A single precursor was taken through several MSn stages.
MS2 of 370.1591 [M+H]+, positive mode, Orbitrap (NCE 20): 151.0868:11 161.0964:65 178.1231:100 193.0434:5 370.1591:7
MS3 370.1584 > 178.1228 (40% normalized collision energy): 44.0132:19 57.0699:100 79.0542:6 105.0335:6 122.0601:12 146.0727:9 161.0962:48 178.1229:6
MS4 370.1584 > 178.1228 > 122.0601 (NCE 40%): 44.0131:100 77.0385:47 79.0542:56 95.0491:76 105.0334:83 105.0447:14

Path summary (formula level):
C20H24N3O2S+ -(C9H8N2OS)-> C11H16NO+ -(C4H8)-> C7H8NO+
{"formula": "C20H23N3O2S", "class": "N-phenylthioureas", "smiles": "CC(=O)Nc1ccc(NC(=S)NC(=O)c2ccc(C(C)(C)C)cc2)cc1", "name": "Tenovin-1"}
